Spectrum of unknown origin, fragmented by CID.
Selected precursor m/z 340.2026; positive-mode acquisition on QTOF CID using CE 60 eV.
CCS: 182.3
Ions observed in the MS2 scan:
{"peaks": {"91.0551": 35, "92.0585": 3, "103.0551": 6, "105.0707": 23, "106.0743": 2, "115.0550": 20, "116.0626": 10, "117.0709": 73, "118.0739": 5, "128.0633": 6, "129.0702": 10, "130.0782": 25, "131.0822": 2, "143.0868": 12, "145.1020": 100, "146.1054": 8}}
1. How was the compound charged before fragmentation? [M+H]+
2. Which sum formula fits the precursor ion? C20H26N3O2+
3. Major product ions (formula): 145.1020 C11H13+, 117.0709 C9H9+, 91.0551 C7H7+
4. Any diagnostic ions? 91.0551 = benzyl/tropylium
5. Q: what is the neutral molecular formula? C20H25N3O2
6. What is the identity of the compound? 1-(1-methyl-1,2,3,4-tetrahydronaphthalene-1-carbonyl)-4-(3-methyl-1,2,4-oxadiazol-5-yl)piperidine
7. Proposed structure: Cc1noc(C2CCN(C(=O)C3(C)CCCc4ccccc43)CC2)n1
